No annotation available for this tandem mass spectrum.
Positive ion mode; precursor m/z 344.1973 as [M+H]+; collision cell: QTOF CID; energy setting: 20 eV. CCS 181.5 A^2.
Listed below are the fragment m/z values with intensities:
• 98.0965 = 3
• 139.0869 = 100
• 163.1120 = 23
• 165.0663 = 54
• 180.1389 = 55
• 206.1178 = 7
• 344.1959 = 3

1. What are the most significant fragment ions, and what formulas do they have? 206.1178 C12H16NO2+; 180.1389 C11H18NO+; 165.0663 C8H9N2O2+; 163.1120 C11H15O+; 139.0869 C7H11N2O+
2. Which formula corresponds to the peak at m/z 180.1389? C11H18NO+
3. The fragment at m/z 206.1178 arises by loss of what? C7H10N2O
4. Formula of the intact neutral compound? C19H25N3O3
5. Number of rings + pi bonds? 9
6. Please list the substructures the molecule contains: urea; pyridine; piperidine; furan
7. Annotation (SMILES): Cc1ccc(C2CC(C)CCN2C(=O)Nc2c(C)ccn(C)c2=O)o1
